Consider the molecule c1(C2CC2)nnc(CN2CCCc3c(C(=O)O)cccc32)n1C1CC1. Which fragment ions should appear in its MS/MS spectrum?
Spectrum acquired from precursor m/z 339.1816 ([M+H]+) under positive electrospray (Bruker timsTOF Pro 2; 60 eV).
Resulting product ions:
strong [> 30 %]: 117.060 118.066 130.066 131.073 144.081 190.087
medium [5–30 %]: 77.039 91.055 116.050 129.058 143.073 144.045 146.097 172.076 174.055 188.071
